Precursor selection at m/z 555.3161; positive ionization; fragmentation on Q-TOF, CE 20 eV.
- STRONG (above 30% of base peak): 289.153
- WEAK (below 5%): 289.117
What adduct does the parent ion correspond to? [2M+Na]+. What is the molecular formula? C14H22N2O3. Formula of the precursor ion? C28H44N4NaO6+.
